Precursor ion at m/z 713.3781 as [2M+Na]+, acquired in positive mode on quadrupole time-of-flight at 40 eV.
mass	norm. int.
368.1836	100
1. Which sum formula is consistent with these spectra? C20H27NO4
2. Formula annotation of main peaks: 368.1836 C20H27NNaO4+
